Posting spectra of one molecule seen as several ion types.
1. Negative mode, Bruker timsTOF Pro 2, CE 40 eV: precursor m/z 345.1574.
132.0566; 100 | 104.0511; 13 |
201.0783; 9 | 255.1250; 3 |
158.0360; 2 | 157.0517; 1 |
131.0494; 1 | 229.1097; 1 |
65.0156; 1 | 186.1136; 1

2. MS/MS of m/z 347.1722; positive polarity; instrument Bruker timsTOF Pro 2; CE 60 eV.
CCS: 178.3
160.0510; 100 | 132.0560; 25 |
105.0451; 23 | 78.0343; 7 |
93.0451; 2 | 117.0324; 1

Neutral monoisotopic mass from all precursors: 346.1647 from 345.1574 as [M-H]-, 346.1649 from 347.1722 as [M+H]+.
Formula:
C17H22N4O4
Major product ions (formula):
from the [M+H]+ precursor, 160.0510 C8H6N3O+, 132.0560 C7H6N3+
Molecular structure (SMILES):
CCOC1CC(NC(=O)c2cnn3ccc(C)nc23)(C(=O)O)C1(C)C
